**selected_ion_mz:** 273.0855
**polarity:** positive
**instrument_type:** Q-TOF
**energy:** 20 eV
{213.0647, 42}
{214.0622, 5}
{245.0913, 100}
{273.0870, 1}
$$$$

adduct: [M+H-NH3]+
formula: C12H14F3N3O2
fragments: 245.0913 C11H12F3N2O+
smiles: COC1CC(C(N)=O)N(c2cc(C(F)(F)F)ccn2)C1
